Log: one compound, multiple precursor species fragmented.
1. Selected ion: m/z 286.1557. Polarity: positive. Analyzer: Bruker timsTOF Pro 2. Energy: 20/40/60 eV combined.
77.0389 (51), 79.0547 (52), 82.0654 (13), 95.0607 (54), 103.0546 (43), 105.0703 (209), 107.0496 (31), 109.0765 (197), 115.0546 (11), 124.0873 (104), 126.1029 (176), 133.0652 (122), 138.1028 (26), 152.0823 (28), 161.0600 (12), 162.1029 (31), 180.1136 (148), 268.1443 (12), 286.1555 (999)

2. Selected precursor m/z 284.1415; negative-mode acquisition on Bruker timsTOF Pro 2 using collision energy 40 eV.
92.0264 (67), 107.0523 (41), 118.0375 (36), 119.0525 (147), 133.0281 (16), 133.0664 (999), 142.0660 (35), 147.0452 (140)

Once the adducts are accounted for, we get 285.1484 from 286.1557 as [M+H]+; 285.1488 from 284.1415 as [M-H]-.
1. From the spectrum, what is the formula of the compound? C16H19N3O2
2. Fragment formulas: from the [M-H]- precursor, 133.0664 C9H9O-; 119.0525 C8H7O-; 107.0523 C7H7O-
3. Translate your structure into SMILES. Cc1nn(C)c(C)c1NC(=O)C1COc2ccccc2C1
